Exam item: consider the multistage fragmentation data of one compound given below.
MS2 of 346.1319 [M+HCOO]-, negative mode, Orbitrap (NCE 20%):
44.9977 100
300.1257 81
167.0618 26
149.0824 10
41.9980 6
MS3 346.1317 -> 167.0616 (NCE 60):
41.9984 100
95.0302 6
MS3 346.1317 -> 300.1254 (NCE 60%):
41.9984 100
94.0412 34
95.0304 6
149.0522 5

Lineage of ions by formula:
C16H17FN5O3- -(CH2O2)-> C15H15FN5O-
FORMULA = C15H16FN5O
SMILES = O=C(NCc1ccc(F)cc1)NC1CN(c2cnccn2)C1
